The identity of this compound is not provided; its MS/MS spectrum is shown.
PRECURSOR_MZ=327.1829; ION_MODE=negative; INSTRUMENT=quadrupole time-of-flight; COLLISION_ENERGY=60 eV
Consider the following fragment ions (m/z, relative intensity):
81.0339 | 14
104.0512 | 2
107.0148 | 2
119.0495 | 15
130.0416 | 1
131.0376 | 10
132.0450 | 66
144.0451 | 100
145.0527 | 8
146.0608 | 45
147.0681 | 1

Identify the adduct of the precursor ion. [M-H]-. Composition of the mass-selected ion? C18H23N4O2-. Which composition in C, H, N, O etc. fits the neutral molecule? C18H24N4O2. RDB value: 9. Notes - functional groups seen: methoxy, urea, benzene ring, pyrazole. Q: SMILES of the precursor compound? COc1cccc2c1CCN(C(=O)Nc1cnn(CC(C)C)c1)C2. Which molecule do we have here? 5-methoxy-N-[1-(2-methylpropyl)-1H-pyrazol-4-yl]-1,2,3,4-tetrahydroisoquinoline-2-carboxamide.
